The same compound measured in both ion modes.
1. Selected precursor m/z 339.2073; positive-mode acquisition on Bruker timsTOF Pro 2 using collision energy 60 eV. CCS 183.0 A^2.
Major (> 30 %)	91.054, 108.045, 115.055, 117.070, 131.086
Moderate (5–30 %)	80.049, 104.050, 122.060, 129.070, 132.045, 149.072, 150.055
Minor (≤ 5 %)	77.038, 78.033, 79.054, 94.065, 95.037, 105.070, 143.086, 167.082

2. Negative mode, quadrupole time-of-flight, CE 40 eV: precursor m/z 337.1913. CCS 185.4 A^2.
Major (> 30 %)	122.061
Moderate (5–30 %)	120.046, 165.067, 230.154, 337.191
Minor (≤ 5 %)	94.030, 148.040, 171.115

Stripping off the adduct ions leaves 338.2000 from 339.2073 as [M+H]+, 338.1986 from 337.1913 as [M-H]-.
Formula	C21H26N2O2
Fragments	from the [M+H]+ precursor, 131.086 C10H11+; 117.070 C9H9+; 115.055 C9H7+; 108.045 C6H6NO+; 91.054 C7H7+
Smiles	CC1(C)CCc2ccccc2C(NC(=O)CCc2ccc(=O)[nH]c2)C1
